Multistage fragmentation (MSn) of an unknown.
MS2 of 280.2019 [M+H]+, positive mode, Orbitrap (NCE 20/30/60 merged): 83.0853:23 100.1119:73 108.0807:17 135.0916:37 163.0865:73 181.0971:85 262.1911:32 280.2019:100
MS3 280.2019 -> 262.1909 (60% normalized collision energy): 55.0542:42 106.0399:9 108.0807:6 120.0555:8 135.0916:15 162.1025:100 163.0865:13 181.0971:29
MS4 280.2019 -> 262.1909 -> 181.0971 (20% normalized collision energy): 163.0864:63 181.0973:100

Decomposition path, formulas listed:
C15H26N3O2+ -(H2O)-> C15H24N3O+
Identify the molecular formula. C15H25N3O2
SMILES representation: C1CCCc2c(C(=O)NC(CO)C(C)CC)n[nH]c2C1
